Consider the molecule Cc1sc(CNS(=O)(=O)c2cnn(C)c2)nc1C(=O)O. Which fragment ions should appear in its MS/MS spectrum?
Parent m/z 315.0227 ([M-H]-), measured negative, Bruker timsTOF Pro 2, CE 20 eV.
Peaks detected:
125.0179 / 9 | 126.0260 / 7 |
145.0079 / 24 | 160.0183 / 11 |
198.0332 / 3 | 271.0327 / 100 |
315.0219 / 4
Ion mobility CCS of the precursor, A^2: 162.3
